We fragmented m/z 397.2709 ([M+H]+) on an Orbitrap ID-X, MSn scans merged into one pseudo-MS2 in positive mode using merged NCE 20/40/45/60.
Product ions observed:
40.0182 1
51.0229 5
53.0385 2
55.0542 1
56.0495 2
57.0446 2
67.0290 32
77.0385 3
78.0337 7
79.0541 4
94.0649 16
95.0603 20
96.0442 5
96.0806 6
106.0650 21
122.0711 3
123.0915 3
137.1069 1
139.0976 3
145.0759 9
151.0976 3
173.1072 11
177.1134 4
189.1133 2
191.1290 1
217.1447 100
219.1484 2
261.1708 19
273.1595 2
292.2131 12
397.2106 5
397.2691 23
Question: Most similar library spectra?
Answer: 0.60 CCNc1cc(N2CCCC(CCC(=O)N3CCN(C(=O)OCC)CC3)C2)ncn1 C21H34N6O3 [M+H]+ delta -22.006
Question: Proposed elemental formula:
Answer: C22H32N6O
Question: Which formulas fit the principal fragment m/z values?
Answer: 292.2131 C15H26N5O+, 261.1708 C14H21N4O+, 217.1447 C12H17N4+, 173.1072 C11H13N2+, 145.0759 C9H9N2+, 106.0650 C7H8N+, 94.0649 C6H8N+, 78.0337 C5H4N+
Question: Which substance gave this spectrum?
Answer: 3-{1-[6-(ETHYLAMINO)PYRIMIDIN-4-YL]PIPERIDIN-3-YL}-N-METHYL-N-[2-(PYRIDIN-2-YL)ETHYL]PROPANAMIDE
Question: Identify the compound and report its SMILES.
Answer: CCNc1cc(N2CCCC(CCC(=O)N(C)CCc3ccccn3)C2)ncn1
